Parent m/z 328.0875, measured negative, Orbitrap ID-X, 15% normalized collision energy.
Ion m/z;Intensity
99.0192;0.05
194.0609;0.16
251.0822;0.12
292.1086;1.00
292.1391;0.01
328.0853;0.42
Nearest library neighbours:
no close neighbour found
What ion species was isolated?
[M+Cl]-
Give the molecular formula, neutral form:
C14H16FN3O3
Output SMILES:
Cc1nocc1NC(=O)NCC(C)(O)c1ccc(F)cc1
